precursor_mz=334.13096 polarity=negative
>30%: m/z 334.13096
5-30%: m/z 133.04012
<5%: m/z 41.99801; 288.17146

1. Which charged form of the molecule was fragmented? [M-H]-
2. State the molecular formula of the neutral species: C18H17N5O2
3. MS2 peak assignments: 133.04012 C7H5N2O-, 41.99801 CNO-
4. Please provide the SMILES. c1cc2cnn(C(C)C)c2cc1NC(=O)c1cc(-c2ccco2)[nH]n1
5. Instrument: Orbitrap ID-X
6. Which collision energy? 20% (normalized)
